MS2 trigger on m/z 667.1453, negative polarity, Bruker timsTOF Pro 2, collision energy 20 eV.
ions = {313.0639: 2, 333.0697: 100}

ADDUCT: [2M-H]-
FORMULA: C16H12F2N2O4
